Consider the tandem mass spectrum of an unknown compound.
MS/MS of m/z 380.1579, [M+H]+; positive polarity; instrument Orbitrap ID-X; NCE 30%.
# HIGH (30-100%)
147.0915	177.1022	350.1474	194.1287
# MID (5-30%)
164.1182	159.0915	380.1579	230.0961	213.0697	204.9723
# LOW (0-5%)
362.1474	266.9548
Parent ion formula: C19H21F3N3O2+
Exercise: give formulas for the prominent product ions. 362.1474 C19H19F3N3O+; 350.1474 C18H19F3N3O+; 194.1287 C10H16N3O+; 177.1022 C10H13N2O+; 164.1182 C9H14N3+; 159.0915 C10H11N2+; 147.0915 C9H11N2+
Which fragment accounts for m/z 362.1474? C19H19F3N3O+
Provide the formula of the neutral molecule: C19H20F3N3O2
Substructure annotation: amide, benzene ring, imidazole, trifluoromethyl
Structure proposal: O=C(Cc1ccc(C(F)(F)F)cc1)N1CCc2[nH]cnc2C12CCOCC2
